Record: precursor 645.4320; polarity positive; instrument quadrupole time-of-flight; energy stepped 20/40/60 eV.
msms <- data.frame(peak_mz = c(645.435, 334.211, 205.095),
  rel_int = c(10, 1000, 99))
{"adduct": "[2M+Na]+", "formula": "C16H29N3O3", "precursor_ion": "C32H58N6NaO6+", "smiles": "CCOCC1CCN(C(=O)NC2CCCCC2C(=O)NC)C1"}
